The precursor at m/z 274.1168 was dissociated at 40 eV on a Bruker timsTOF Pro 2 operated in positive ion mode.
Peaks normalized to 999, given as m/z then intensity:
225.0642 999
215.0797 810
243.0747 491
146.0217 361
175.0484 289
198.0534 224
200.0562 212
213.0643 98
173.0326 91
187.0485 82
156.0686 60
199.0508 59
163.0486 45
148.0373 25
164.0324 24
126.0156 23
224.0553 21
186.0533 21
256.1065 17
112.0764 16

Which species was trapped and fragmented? [M+H]+. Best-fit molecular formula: C12H14F3N3O. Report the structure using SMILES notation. CNC(=O)C1CCN(c2cc(C(F)(F)F)ccn2)C1.
